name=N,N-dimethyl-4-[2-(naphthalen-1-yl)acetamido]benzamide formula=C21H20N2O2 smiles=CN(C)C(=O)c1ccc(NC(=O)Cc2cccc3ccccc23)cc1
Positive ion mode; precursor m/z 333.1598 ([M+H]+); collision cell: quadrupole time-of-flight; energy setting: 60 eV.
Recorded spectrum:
strong (>30%): 92.050 120.045 141.071
medium (5-30%): 65.039 72.045 107.061 115.055 133.041 135.056 179.046
Ion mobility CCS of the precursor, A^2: 188.9
